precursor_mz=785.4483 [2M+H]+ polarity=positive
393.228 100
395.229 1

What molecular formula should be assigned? C23H28N4O2. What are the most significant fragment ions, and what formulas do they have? 393.228 C23H29N4O2+. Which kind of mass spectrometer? Bruker timsTOF Pro 2. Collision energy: 20 eV. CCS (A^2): 277.4.
